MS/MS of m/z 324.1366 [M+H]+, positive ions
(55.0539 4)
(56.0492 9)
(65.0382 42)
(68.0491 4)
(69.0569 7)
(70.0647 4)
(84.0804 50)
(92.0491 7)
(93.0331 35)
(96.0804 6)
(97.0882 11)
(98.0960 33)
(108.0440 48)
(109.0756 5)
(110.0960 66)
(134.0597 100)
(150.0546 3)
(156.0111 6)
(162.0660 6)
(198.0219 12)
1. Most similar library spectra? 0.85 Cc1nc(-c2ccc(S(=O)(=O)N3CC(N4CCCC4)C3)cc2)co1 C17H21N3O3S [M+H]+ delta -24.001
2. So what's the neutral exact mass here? 323.1304
3. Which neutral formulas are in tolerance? C10H21F4N3O2S (+0.8 ppm), C7H20ClF2N7O3 (+2.8 ppm), C15H21N3O3S (-3.2 ppm), C11H23ClN5O2P (+4.7 ppm); 21 CHNOPSFCl formulas within 5 ppm
4. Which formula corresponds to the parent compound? C15H21N3O3S
5. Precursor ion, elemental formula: C15H22N3O3S+
6. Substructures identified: amide; tertiary amine; sulfonamide; benzene ring; pyrrolidine
7. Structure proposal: O=S(=O)(c1ccc(NC(C)=O)cc1)N1CC(N2CCCC2)C1
8. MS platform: Orbitrap ID-X
9. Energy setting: NCE 60%
